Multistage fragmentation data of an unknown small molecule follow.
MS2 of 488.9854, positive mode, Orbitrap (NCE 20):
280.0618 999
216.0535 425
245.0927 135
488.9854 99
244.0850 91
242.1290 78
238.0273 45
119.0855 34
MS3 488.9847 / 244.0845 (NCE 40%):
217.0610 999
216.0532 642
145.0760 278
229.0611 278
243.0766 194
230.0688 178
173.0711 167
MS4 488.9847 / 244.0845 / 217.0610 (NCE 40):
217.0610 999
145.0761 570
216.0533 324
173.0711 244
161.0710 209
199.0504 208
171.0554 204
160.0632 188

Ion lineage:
C19H16Cl3N2O5S+, minus C6H4Cl3O2S gives C13H12N2O3+, minus C2H3 gives C11H9N2O3+
1. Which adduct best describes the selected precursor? [M+H]+
2. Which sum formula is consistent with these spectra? C19H15Cl3N2O5S
3. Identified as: Vonafexor
4. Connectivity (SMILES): c12ccc(N3CCN(S(=O)(=O)c4c(Cl)cccc4Cl)CC3)c(Cl)c1cc(C(=O)O)o2
